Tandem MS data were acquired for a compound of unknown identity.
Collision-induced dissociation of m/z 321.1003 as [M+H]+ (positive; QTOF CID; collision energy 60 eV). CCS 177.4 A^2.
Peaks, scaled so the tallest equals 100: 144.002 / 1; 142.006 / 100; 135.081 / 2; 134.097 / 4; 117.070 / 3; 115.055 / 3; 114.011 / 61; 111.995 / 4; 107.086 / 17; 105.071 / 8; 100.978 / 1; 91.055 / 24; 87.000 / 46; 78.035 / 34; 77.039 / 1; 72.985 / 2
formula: C16H17ClN2O3
smiles: Cc1cc(C)cc(C(NC(=O)c2cc(Cl)cn2C)C(=O)O)c1
